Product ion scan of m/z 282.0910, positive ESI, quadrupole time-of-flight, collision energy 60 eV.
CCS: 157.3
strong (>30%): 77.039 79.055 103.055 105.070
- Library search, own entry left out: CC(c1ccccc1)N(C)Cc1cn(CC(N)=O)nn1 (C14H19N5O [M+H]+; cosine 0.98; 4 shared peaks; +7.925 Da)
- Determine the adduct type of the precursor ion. [M+H]+
- What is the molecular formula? C12H15N3O3S
- Give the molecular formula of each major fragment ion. 105.070 C8H9+; 103.055 C8H7+; 79.055 C6H7+; 77.039 C6H5+
- DBE: 7
- Structure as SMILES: Cc1ccc(CNS(=O)(=O)c2c(N)noc2C)cc1
